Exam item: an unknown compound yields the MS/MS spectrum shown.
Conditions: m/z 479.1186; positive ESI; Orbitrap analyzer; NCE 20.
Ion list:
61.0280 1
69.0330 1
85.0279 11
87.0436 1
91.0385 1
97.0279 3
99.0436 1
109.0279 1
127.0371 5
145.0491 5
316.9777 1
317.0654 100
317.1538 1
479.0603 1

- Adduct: [M+H]+
- What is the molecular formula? C22H22O12
- Annotation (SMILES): COc1cc(-c2oc3cc(O)cc(O)c3c(=O)c2OC2OC(CO)C(O)C(O)C2O)ccc1O
- Library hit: isorhamnetin-3-O-glucoside
